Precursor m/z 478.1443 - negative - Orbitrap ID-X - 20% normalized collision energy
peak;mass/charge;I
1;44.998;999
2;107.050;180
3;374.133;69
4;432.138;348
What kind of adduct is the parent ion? [M+HCOO]-. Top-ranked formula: C24H23N3O3S. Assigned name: N-[(6-ETHYL-5-OXO-5,6-DIHYDROPYRIDO[2,3-B][1,5]BENZOTHIAZEPIN-9-YL)METHYL]-2-(3-METHYLPHENOXY)ACETAMIDE. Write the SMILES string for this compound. CCN1C(=O)c2cccnc2Sc2cc(CNC(=O)COc3cccc(C)c3)ccc21.
